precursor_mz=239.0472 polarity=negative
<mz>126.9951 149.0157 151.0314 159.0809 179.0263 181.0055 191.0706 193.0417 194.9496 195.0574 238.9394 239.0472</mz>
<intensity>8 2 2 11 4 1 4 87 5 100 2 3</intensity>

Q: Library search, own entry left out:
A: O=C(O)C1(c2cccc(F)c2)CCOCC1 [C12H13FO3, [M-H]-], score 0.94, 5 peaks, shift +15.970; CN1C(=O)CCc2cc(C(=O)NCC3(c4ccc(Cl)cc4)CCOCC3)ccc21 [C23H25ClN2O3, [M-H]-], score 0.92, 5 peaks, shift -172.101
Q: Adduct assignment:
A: [M-H]-
Q: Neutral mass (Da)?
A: 240.0553
Q: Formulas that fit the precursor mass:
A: C7H14Cl2N4O (0.0 ppm), C8H11F3N2OS (+0.2 ppm), C5H10ClFN6O2 (+2.9 ppm), C12H13ClO3 (-3.5 ppm), C13H8N2O3 (+4.1 ppm); 9 CHNOPSFCl formulas within 5 ppm
Q: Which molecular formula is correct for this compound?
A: C12H13ClO3
Q: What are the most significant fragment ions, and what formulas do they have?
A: 195.0574 C11H12ClO-, 193.0417 C11H10ClO-, 159.0809 C11H11O-
Q: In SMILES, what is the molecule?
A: O1CCC(C(=O)O)(c2ccc(Cl)cc2)CC1
Q: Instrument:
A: Orbitrap ID-X
Q: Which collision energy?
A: NCE 20
